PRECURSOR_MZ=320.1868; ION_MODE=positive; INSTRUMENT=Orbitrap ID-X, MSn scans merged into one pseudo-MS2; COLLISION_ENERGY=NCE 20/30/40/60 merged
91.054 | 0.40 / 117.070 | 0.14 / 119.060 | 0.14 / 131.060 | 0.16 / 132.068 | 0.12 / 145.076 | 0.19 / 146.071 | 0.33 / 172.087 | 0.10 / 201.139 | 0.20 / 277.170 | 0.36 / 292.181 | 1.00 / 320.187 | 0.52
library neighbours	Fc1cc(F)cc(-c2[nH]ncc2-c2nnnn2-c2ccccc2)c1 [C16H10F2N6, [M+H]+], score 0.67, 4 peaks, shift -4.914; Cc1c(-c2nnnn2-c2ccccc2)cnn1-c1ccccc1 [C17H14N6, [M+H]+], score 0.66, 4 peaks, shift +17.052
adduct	[M+H]+
neutral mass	319.1797
formula	C19H21N5
precursor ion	C19H22N5+
smiles	c1ccc(CC2CCN(c3nnnn3-c3ccccc3)CC2)cc1
